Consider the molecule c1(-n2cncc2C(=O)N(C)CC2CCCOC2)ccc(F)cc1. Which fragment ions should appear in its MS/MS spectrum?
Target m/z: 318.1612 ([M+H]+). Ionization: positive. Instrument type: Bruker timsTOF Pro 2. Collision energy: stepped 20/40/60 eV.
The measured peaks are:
[318.1616]=1.00 (C17H21FN3O2+)
[189.0464]=0.76 (C10H6FN2O+)
[134.0407]=0.26
[97.0652]=0.05 (C6H9O+)
[161.0517]=0.05 (C9H6FN2+)
[107.0290]=0.02
CCS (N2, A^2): 173.7
